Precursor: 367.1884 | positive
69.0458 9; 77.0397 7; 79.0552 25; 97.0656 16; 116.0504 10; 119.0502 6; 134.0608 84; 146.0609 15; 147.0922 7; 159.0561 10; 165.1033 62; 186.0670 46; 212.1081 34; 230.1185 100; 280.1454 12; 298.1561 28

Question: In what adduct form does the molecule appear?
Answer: [M+H]+
Question: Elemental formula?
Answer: C19H22N6O2
Question: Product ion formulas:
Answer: 230.1185 C14H16NO2+; 165.1033 C9H13N2O+; 134.0608 C8H8NO+
Question: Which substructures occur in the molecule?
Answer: amide; alcohol; benzene ring; pyrazole
Question: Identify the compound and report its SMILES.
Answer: O=C(NC1CC(Cn2cccn2)CC1O)c1ccccc1Cn1cncn1
Question: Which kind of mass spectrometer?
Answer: Bruker timsTOF Pro 2
Question: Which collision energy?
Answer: 40 eV
Question: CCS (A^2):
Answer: 180.6
